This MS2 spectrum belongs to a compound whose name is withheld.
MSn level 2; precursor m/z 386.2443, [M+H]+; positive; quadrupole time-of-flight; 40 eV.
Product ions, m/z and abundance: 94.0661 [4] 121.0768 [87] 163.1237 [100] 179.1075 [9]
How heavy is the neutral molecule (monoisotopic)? 385.2365. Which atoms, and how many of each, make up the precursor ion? C22H32N3O3+. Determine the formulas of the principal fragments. 179.1075 C11H15O2+, 163.1237 C10H15N2+, 121.0768 C7H9N2+. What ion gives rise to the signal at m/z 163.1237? C10H15N2+. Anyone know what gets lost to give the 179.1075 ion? C11H17N3O. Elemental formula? C22H31N3O3. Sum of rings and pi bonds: 9. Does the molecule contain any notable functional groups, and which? amide, methoxy, benzene ring, pyrazole. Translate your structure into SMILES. COc1ccc(C(C)(C)C(=O)NC2CCCc3cn(C(C)C)nc32)cc1OC.
